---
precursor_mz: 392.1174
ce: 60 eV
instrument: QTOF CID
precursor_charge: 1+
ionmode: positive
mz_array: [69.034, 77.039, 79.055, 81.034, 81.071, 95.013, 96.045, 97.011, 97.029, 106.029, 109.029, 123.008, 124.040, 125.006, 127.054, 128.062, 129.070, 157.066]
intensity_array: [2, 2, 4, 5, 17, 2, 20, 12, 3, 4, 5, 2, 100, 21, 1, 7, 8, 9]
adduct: [M+H]+
formula: C19H21NO6S
smiles: O=C(NC1CCC(C(=O)O)CC1)c1occc1CS(=O)(=O)c1ccccc1
name: 4-{3-[(benzenesulfonyl)methyl]furan-2-amido}cyclohexane-1-carboxylic acid
